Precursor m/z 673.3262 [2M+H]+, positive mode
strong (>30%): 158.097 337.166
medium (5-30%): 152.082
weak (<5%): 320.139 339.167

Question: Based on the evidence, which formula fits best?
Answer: C19H20N4O2
Question: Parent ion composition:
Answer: C38H41N8O4+
Question: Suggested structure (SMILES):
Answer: CCn1cc(CC(=O)Nc2ccc(NC(N)=O)cc2)c2ccccc21
Question: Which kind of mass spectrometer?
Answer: Bruker timsTOF Pro 2
Question: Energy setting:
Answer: 40 eV
Question: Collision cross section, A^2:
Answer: 275.3
